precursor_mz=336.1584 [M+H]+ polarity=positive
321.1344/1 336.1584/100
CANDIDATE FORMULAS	C16H22ClN5O (-0.5 ppm), C8H24Cl2FN9 (-1.3 ppm), C10H23F2N3O7 (+2.1 ppm); 21 CHNOPSFCl formulas within 5 ppm
FORMULA	C16H22ClN5O
PRECURSOR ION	C16H23ClN5O+
INSTRUMENT	Orbitrap ID-X
COLLISION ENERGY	20% (normalized)
